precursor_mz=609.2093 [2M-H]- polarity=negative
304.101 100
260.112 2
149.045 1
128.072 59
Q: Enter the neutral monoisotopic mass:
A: 305.1086
Q: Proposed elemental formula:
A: C16H19NO3S
Q: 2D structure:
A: C1C(C(=O)O)CCCN1C(=O)C1SCCc2ccccc21
Q: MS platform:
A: Bruker timsTOF Pro 2
Q: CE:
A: 40 eV
Q: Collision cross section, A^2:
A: 236.8
